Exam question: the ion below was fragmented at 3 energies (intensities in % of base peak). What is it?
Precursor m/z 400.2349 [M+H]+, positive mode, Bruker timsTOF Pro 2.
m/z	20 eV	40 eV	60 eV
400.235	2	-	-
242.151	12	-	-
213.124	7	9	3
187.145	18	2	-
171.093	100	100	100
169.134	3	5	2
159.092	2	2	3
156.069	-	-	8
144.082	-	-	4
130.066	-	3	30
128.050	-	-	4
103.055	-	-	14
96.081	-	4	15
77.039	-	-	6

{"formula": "C21H29N5O3", "smiles": "Cc1nn(-c2ccccc2)cc1CNC(=O)N1CCCC(O)(CC(=O)N(C)C)C1"}
